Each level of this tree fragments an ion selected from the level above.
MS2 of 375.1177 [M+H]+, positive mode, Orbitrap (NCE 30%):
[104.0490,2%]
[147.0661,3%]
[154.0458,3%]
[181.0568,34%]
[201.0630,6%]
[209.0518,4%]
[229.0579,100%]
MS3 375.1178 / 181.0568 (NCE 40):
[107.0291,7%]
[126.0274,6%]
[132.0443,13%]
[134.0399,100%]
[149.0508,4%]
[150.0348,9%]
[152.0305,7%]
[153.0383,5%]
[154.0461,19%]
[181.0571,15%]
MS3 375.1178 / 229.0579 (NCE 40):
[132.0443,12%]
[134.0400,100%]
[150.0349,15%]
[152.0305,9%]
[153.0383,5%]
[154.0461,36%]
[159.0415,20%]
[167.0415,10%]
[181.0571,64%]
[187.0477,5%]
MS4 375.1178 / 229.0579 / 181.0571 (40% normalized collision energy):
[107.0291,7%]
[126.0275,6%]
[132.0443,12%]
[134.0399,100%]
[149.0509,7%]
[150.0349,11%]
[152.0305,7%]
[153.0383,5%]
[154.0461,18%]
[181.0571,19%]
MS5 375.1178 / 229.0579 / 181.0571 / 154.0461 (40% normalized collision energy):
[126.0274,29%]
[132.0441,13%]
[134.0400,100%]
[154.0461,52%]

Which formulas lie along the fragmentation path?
C17H14F3N6O+, minus C8H7FN4O gives C9H7F2N2+
C17H14F3N6O+, minus C7H6N4 gives C10H8F3N2O+, minus CHFO gives C9H7F2N2+, minus CHN gives C8H6F2N+
Formula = C17H13F3N6O
Class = Azoles / Tetrazoles
Smiles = O=C(Cn1nnc(-c2ccccc2)n1)NN=Cc1ccccc1C(F)(F)F
